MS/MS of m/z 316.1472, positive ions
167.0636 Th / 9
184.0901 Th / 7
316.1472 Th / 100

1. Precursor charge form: [M+H]+
2. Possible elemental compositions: C16H23ClFNO2 (-0.7 ppm), C17H21N3OS (-1.9 ppm), C11H24Cl2FN5 (+2.0 ppm), C9H20ClF2N7O (+4.2 ppm); 16 CHNOPSFCl formulas within 5 ppm
3. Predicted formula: C17H21N3OS
4. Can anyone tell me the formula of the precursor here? C17H22N3OS+
5. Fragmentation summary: 184.0901 C8H14N3S+, 167.0636 C8H11N2S+
6. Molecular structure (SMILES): Cc1cccc(CC(=O)NCC2CCCN2c2nccs2)c1
7. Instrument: Orbitrap ID-X
8. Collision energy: 20% (normalized)
